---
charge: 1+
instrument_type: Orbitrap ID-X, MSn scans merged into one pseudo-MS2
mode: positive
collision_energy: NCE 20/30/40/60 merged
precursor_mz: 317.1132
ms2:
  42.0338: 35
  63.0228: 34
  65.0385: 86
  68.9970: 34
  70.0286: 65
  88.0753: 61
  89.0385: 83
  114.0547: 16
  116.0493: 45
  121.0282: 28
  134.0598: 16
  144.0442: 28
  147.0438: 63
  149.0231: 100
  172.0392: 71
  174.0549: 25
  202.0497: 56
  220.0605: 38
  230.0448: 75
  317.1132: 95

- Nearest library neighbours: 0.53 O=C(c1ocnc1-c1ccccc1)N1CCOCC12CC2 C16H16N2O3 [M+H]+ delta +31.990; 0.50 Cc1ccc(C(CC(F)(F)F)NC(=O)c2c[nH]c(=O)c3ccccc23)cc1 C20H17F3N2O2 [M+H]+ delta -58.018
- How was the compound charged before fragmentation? [M+H]+
- Top-ranked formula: C16H16N2O5
- Peak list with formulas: 230.0448 C12H8NO4+; 89.0385 C7H5+; 65.0385 C5H5+
- Loss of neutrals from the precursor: C4H9NO (morpholine) to 230.0448
- What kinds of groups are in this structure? amide; benzene ring; morpholine
- Which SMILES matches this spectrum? O=C(Cc1cc(-c2ccc3c(c2)OCO3)on1)N1CCOCC1
